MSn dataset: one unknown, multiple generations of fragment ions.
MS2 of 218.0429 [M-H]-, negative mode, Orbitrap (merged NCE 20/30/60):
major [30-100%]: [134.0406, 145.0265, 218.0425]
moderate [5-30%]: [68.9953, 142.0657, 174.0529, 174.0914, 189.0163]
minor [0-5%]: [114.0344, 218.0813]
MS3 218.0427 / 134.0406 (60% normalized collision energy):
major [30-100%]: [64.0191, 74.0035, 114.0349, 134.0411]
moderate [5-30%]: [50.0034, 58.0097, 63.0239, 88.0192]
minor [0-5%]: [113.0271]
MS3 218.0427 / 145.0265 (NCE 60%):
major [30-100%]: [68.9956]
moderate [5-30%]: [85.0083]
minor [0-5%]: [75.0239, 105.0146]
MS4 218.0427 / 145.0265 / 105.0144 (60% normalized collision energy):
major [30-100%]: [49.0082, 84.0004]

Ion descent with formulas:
C9H7F3NO2-, minus CH2F2O2 gives C8H5FN-
C9H7F3NO2-, minus C2H3NO2 gives C7H4F3-, minus F2H2 gives C7H2F-
Formula	C9H8F3NO2
Smiles	O=C(O)CNc1ccccc1C(F)(F)F
